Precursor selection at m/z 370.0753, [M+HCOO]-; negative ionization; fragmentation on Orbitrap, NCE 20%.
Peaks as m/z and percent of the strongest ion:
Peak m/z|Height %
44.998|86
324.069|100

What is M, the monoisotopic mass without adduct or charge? 325.0773. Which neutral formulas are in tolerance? C9H19Cl2F2N3O3 (-0.2 ppm), C8H19ClF2N3O4P (+0.4 ppm), C18H15NO3S (-0.5 ppm), C11H9F6N5 (+2.7 ppm), C10H14ClF6N3 (-2.9 ppm); 35 CHNOPSFCl formulas within 5 ppm. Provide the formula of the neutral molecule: C18H15NO3S. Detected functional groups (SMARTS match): amide, ketone, benzene ring, furan, thiophene. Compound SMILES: O=C(NCc1ccc(C(=O)c2ccco2)s1)c1ccccc1C.
